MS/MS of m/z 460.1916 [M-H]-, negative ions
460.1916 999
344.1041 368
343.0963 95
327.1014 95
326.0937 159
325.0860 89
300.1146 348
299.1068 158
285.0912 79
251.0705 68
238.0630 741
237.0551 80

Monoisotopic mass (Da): 461.2002
Which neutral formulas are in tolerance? C15H27N9O8 (+1.3 ppm), C28H28FNO4 (-2.9 ppm), C15H27F4N7O5 (-4.6 ppm); 86 CHNOPSFCl formulas within 5 ppm
Elemental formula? C28H28FNO4
2D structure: CC1=C(c2cccc(O)c2)C(c2ccc(OCCN3CC(CF)C3)cc2)Oc2ccc(O)cc21
Instrument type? Orbitrap ID-X, MSn scans merged into one pseudo-MS2
Energy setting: stepped or merged NCE 20/40/45/60
